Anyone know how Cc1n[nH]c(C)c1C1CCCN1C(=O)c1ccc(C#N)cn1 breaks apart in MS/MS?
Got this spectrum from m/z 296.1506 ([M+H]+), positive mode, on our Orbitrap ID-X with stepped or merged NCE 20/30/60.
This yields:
strong (>30%): 121.039 [C6H5N2O+] 149.035 200.082 [C11H10N3O+]
medium (5-30%): 149.107 [C9H13N2+] 296.151 [C16H18N5O+]
weak (<5%): 93.057 [C6H7N+] 103.029 [C6H3N2+] 108.081 [C7H10N+] 109.076 [C6H9N2+]
